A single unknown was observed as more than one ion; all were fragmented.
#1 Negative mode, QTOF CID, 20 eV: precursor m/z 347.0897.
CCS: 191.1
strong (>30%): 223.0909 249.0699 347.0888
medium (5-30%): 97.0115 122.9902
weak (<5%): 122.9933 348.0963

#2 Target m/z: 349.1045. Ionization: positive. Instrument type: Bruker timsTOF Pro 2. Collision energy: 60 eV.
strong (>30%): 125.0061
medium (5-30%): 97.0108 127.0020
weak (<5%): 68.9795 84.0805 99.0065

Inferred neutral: 348.0970 from 347.0897 as [M-H]-, 348.0972 from 349.1045 as [M+H]+
Question: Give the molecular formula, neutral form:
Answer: C17H20N2O2S2
Question: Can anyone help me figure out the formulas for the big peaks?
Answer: from the [M+H]+ precursor, 125.0061 C6H5OS+, 97.0108 C5H5S+
Question: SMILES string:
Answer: Cc1ccc(C(=O)NC2CCN(C(=O)Cc3cccs3)CC2)s1
